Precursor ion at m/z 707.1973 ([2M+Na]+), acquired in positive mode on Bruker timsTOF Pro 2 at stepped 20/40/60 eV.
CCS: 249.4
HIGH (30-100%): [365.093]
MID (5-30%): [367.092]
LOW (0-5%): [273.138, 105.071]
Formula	C18H18N2O3S
Smiles	Cc1ccc(-c2noc(CS(=O)(=O)Cc3cccc(C)c3)n2)cc1
